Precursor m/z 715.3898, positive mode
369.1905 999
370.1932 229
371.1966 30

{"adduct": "[2M+Na]+", "formula": "C18H26N4O3", "instrument": "Bruker timsTOF Pro 2", "collision_energy": "20/40/60 eV combined", "ccs": "270.1"}
